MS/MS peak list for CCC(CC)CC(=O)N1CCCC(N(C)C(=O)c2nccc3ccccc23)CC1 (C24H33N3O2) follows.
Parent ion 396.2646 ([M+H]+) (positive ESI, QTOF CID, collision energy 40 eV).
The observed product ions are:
mz,intensity,formula
85.101,3,C6H13+
98.097,100,C6H12N+
113.096,3,C7H13O+
128.050,18,C9H6N+
156.045,5,C10H6NO+
169.077,11,C11H9N2+
187.087,15,C11H11N2O+
210.186,19,C13H24NO+
253.134,17,C16H17N2O+
284.176,4,C17H22N3O+
CCS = 195.8
